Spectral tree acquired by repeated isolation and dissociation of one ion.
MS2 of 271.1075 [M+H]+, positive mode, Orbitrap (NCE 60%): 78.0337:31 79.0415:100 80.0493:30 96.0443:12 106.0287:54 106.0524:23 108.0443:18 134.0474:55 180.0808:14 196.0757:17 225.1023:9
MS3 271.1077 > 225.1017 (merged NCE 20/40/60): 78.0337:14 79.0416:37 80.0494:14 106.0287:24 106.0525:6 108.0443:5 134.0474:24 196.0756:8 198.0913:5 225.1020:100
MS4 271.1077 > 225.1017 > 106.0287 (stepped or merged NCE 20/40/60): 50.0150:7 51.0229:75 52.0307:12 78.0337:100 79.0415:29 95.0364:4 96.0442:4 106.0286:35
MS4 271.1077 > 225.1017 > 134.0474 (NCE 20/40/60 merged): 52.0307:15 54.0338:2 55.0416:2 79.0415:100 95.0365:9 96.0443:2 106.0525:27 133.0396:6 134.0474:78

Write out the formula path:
C15H15N2O3+ -(CH2O2)-> C14H13N2O+ -(C8H9N)-> C6H4NO+
C15H15N2O3+ -(CH2O2)-> C14H13N2O+ -(C7H7)-> C7H6N2O+
Question: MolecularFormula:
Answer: C15H14N2O3
Question: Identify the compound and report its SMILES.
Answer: O=C(NC(Cc1ccccc1)C(=O)O)c1cccnc1
